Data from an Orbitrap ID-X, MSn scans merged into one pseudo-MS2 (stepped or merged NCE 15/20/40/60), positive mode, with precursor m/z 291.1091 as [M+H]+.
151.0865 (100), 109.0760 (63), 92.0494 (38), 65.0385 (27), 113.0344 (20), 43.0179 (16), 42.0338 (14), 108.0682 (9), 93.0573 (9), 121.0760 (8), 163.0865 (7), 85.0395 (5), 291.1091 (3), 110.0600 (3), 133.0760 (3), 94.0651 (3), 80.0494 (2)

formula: C13H14N4O4
fragments: 151.0865 C8H11N2O+; 113.0344 C4H5N2O2+; 109.0760 C6H9N2+; 108.0682 C6H8N2+; 93.0573 C6H7N+; 92.0494 C6H6N+; 43.0179 C2H3O+; 42.0338 C2H4N+
smiles: CC(=O)Nc1ccc(NC(=O)CN2CC(=O)NC2=O)cc1
